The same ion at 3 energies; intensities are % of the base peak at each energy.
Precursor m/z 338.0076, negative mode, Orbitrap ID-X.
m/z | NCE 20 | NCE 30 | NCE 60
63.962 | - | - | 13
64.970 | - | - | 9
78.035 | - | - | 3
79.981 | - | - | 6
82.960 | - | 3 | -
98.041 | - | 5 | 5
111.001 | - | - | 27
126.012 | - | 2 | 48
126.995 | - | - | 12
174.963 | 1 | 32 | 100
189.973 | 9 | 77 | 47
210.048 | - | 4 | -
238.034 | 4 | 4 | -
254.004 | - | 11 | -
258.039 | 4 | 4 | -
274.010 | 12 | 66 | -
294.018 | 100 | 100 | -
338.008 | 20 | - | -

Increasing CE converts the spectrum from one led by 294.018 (C11H11ClF2NO2S-) to one led by 174.963 (C6H4ClO2S-).
Question: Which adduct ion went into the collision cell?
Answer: [M-H]-
Question: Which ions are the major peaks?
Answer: 294.018 C11H11ClF2NO2S-, 274.010 C11H10ClFNO2S-, 254.004 C11H9ClNO2S-, 174.963 C6H4ClO2S-, 126.995 C6H4ClO-, 111.001 C6H4Cl-, 63.962 O2S-
Question: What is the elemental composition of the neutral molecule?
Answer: C12H12ClF2NO4S
Question: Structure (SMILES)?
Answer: O=C(O)c1ccc(S(=O)(=O)NC2CCC(F)(F)C2)c(Cl)c1
